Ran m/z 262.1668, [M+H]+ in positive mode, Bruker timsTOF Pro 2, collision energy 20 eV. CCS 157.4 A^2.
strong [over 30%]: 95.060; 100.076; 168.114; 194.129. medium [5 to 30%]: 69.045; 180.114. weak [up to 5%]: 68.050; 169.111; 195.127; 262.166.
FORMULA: C13H19N5O
SMILES: COC1CC(c2ncc[nH]2)N(Cc2c[nH]nc2C)C1
NAME: 4-{[(4R)-2-(1H-imidazol-2-yl)-4-methoxypyrrolidin-1-yl]methyl}-3-methyl-1H-pyrazole
